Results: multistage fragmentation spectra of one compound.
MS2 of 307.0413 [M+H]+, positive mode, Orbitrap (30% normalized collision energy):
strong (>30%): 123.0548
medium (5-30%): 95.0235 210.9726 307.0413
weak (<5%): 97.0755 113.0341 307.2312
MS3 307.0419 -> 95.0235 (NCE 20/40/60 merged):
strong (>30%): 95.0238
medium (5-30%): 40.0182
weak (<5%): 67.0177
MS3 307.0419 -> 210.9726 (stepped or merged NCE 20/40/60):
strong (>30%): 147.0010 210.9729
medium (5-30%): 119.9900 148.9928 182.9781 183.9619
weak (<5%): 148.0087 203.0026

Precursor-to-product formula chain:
C13H12ClN4OS+ -(C9H9ClN2S)-> C4H3N2O+
C13H12ClN4OS+ -(C5H8N2)-> C8H4ClN2OS+
FORMULA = C13H11ClN4OS
SMILES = CCn1nccc1C(=O)Nc1nc2c(Cl)cccc2s1
